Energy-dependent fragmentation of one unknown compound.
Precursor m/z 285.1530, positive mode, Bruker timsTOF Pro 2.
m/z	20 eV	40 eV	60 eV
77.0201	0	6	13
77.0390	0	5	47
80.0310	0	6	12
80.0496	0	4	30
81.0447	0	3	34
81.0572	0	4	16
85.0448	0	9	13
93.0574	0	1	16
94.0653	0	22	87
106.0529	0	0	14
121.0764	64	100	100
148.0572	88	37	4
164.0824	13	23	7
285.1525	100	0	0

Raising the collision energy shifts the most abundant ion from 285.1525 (C13H19F2N4O+) to 121.0764 (C7H9N2+).
1. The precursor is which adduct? [M+H]+
2. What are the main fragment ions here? 164.0824 C8H10N3O+; 148.0572 C6H8F2NO+; 121.0764 C7H9N2+; 106.0529 C6H6N2+; 94.0653 C6H8N+; 85.0448 C5H6F+; 81.0447 C4H5N2+; 80.0496 C5H6N+
3. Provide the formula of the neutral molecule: C13H18F2N4O
4. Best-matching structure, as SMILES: O=C(NC1CCc2[nH]ncc2C1)N1CCCC1C(F)F
